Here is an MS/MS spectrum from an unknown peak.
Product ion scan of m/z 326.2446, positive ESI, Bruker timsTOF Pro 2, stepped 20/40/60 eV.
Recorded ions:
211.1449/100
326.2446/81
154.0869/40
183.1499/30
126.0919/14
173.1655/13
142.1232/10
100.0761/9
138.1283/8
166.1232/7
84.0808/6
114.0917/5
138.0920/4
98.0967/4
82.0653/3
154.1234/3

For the [M+H]+ case the neutral comes to 326.2446 - 1.0073 = 325.2373 Da.
Neutral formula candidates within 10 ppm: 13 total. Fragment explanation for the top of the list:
C10H31N9OS +0.3 ppm, 18%
C17H31N3O3 +2.4 ppm, 100%
C10H28FN9O2 +7.1 ppm, 57%
C22H31NO -10.0 ppm, 29%
In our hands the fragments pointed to C17H31N3O3: +2.4 ppm, RDBE 4.
With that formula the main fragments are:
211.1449 C11H19N2O2+, loss of C6H13NO
183.1499 C10H19N2O+, loss of C7H13NO2
173.1655 C9H21N2O+, loss of C8H11NO2
154.0869 C8H12NO2+, loss of C9H20N2O
126.0919 C7H12NO+, loss of C10H20N2O2
The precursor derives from N-[2-(2,2-dimethylmorpholin-4-yl)ethyl]-N-methyl-2-(2-oxoazepan-3-yl)acetamide (C17H31N3O3), SMILES CN(CCN1CCOC(C)(C)C1)C(=O)CC1CCCCNC1=O.
